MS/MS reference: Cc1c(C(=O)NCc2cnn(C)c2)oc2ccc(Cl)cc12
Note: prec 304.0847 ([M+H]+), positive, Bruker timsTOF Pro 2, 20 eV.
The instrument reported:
strong (>30%): 304.085 95.061
medium (5-30%): 83.061 193.006
